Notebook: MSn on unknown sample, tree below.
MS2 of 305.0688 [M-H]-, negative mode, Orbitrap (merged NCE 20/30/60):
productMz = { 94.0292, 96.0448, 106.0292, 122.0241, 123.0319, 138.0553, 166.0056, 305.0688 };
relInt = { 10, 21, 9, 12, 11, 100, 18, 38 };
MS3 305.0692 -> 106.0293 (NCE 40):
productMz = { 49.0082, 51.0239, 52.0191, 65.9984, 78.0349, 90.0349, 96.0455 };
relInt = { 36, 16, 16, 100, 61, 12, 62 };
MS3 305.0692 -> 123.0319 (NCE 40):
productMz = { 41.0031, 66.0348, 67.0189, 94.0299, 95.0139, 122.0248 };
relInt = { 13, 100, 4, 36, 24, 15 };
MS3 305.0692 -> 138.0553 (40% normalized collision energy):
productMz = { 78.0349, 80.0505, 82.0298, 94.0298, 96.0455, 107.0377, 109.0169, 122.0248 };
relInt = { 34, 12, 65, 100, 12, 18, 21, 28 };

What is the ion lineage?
C15H14ClN2O3- -(C9H10ClNO2)-> C6H4NO-
C15H14ClN2O3- -(C9H9ClNO)-> C6H5NO2-
C15H14ClN2O3- -(C8H6ClNO)-> C7H8NO2-
FORMULA: C15H15ClN2O3
SMILES: COc1cn(C)c(C(=O)NCc2ccc(Cl)cc2)cc1=O
